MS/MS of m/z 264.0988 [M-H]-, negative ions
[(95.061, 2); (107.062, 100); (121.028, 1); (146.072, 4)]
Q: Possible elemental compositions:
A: C10H17F2N3OS (+0.1 ppm), C12H15N3O4 (-0.7 ppm), C12H21ClFNS (-2.5 ppm), C12H18ClF2NO (+6.0 ppm), C10H14F3N3O2 (+8.5 ppm); 16 CHNOPSFCl formulas within 10 ppm
Q: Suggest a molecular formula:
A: C12H15N3O4
Q: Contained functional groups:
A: carboxylic acid, amide, pyrimidine
Q: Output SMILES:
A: Cc1ncc(C(=O)NC2CCOC2C(=O)O)c(C)n1
Q: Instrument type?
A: Bruker timsTOF Pro 2
Q: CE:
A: 60 eV
Q: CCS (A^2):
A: 162.7
